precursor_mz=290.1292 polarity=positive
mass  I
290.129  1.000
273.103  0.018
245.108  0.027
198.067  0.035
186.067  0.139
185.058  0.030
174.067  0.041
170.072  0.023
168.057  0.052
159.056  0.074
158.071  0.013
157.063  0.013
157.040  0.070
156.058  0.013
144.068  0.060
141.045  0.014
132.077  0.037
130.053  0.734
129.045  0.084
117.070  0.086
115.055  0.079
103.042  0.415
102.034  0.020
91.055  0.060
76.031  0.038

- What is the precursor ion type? [M+H]+
- What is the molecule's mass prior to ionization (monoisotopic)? 289.1215
- What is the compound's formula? C18H15N3O
- Which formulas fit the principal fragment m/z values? 186.067 C10H8N3O+; 159.056 C9H7N2O+; 157.040 C9H5N2O+; 130.053 C8H6N2+; 129.045 C8H5N2+; 117.070 C9H9+; 115.055 C9H7+; 91.055 C7H7+
- What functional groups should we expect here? amide; benzene ring; pyridine
- Structure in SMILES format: O=C(NC1CC1c1ccccc1)c1ccnc2ccncc12
- Which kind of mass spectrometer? Bruker timsTOF Pro 2
- Collision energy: 20/40/60 eV combined
- Collision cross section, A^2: 176.7
